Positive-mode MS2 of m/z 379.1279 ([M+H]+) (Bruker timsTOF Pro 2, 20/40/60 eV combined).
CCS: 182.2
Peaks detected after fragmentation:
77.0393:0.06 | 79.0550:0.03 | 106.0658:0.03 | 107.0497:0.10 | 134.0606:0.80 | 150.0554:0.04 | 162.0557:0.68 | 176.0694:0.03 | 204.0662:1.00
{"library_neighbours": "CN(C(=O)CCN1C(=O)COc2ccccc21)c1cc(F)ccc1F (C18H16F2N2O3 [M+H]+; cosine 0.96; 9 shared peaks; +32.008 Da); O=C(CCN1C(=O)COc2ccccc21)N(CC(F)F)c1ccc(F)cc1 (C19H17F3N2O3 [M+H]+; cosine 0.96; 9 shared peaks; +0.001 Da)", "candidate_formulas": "C19H17F3N2O3 (+4.0 ppm), C14H20F2N4O4S (+8.7 ppm), C19H15FN6O2 (-9.1 ppm); 142 CHNOPSFCl formulas within 10 ppm", "formula": "C19H17F3N2O3", "smiles": "O=C(CCN1C(=O)COc2ccccc21)N(CC(F)(F)F)c1ccccc1", "name": "3-(3-oxo-3,4-dihydro-2H-1,4-benzoxazin-4-yl)-N-phenyl-N-(2,2,2-trifluoroethyl)propanamide"}
